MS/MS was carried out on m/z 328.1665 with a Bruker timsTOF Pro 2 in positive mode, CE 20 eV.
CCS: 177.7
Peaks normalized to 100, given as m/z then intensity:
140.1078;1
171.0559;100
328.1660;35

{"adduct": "[M+H]+", "candidate_formulas": "C16H26NO4P (-2.2 ppm), C18H21N3O3 (+2.8 ppm), C13H30ClN3S2 (+6.9 ppm); 35 CHNOPSFCl formulas within 10 ppm", "formula": "C18H21N3O3", "fragments": "171.0559 C10H7N2O+", "groups": "carboxylic acid, amide, benzene ring, piperidine, pyrazole", "smiles": "O=C(O)CCC1CCCN(C(=O)c2ccc(-n3cccn3)cc2)C1"}
